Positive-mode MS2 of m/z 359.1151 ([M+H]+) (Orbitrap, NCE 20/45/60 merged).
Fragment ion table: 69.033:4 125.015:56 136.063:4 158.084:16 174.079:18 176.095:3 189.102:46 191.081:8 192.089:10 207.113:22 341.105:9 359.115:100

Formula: C19H19ClN2O3
Name: 2-(4-chlorophenyl)-N-[4-methoxy-3-(2-oxopyrrolidin-1-yl)phenyl]acetamide
Smiles: Clc1ccc(CC(=O)Nc2ccc(OC)c(N3CCCC3=O)c2)cc1
